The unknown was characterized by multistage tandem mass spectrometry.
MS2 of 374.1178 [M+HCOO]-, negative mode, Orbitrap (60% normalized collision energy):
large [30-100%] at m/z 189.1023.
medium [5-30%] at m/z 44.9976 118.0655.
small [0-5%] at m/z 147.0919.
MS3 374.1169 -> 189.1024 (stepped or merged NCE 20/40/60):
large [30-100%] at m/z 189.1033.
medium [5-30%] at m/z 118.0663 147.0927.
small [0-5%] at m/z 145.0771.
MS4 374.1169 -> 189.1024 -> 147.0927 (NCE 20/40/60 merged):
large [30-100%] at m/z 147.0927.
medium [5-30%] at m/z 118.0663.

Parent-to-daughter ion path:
C18H20N3O4S- -(C7H7NO3S)-> C11H13N2O- -(C2H2O)-> C9H11N2-
{"formula": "C17H19N3O2S", "smiles": "c1cc(NC(=O)NCc2cccs2)cc2c1CCN(C(C)=O)C2"}
